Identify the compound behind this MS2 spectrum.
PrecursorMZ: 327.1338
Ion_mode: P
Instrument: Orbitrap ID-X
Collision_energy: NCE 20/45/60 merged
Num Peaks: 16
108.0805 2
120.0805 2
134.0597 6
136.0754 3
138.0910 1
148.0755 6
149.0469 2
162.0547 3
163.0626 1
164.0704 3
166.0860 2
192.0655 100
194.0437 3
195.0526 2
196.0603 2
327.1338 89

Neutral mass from [M+H]+: 327.1338 - 1.0073 = 326.1265 Da.
Exam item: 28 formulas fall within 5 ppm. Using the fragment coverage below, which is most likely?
C18H18N2O4 -0.4 ppm, 98%
C11H18N8O2S -2.5 ppm, 98%
C15H19FN2O5 -3.9 ppm, 98%
Coverage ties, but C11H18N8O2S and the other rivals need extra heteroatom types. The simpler C18H18N2O4 is right (-0.4 ppm; RDBE 11).
Key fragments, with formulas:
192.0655 C10H10NO3+, loss of C8H9NO
162.0547 C9H8NO2+, loss of C9H11NO2
148.0755 C9H10NO+, loss of C9H9NO3
134.0597 C8H8NO+, loss of C10H11NO3
Substructure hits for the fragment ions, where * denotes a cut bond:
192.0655 *C(=O)c1c(OC)cc(=O)n2c1CCC2
162.0547 *C(=O)Nc1ccc(C(C)=O)cc1
134.0597 *Nc1ccc(C(C)=O)cc1
Verdict: COc1cc(=O)n2c(c1C(=O)Nc1ccc(C(C)=O)cc1)CCC2 (formula C18H18N2O4).
